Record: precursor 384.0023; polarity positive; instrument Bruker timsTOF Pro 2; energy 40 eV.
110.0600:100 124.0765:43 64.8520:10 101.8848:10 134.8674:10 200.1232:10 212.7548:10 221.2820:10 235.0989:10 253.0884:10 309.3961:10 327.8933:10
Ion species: [M+H]+
Neutral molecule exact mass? 382.9939
Provide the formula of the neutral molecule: C14H14BrN3O3S
Peak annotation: 124.0765 C7H10NO+, 110.0600 C6H8NO+
Neutral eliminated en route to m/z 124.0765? C7H5BrN2O2S
Connectivity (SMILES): N#Cc1c(Br)cccc1S(=O)(=O)N1CCCC2C(=O)NCC21
Molecule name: 2-{[(4aR,7aS)-5-oxo-octahydro-1H-pyrrolo[3,4-b]pyridin-1-yl]sulfonyl}-6-bromobenzonitrile
